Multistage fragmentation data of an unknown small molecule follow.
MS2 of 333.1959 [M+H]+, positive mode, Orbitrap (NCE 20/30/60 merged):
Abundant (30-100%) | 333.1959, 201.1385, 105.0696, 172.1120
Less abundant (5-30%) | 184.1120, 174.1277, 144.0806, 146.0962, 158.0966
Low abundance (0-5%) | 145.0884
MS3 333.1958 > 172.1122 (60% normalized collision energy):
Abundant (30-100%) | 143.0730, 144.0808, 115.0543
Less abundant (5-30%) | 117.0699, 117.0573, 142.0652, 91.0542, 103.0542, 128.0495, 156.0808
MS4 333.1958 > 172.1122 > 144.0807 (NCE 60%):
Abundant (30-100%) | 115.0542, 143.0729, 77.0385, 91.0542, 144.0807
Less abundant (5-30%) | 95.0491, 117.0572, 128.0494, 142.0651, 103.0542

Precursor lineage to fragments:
C22H25N2O+ -(C10H11NO)-> C12H14N+ -(C2H4)-> C10H10N+
Formula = C22H24N2O
Smiles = CCn1cc2c3c(cccc31)CN(C(=O)Cc1ccccc1C)CC2
Name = 1-(1-ETHYL-1,3,4,6-TETRAHYDRO-5H-AZEPINO[5,4,3-CD]INDOL-5-YL)-2-(2-METHYLPHENYL)-1-ETHANONE
